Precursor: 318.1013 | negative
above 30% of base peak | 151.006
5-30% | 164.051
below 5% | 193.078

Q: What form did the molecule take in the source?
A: [M-H]-
Q: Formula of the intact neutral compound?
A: C16H18ClN3O2
Q: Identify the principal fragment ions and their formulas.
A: 193.078 C13H9N2-; 151.006 C7H4ClN2-
Q: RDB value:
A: 9
Q: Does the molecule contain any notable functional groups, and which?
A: amide, aniline nitrogen, nitrile, benzene ring, pyrrolidine, aryl chloride
Q: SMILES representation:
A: CNC(=O)C12CCOCC1CN(c1cc(Cl)ccc1C#N)C2
Q: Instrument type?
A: Bruker timsTOF Pro 2
Q: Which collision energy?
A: 60 eV
Q: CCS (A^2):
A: 176.7
